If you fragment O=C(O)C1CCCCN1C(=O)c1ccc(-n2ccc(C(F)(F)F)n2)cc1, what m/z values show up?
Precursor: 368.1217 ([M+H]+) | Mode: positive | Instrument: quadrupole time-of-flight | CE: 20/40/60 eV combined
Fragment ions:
| m/z | rel. int. | ion |
|---|---|---|
| 239.0435 | 999 | C11H6F3N2O+ |
| 191.0425 | 168 |  |
| 211.0489 | 161 | C10H6F3N2+ |
| 142.0532 | 36 |  |
| 368.1226 | 33 | C17H17F3N3O3+ |
| 184.0375 | 32 |  |
| 322.1169 | 30 | C16H15F3N3O+ |
| 116.0499 | 29 | C8H6N+ |
| 84.0809 | 28 | C5H10N+ |
Ion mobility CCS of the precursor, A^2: 187.9
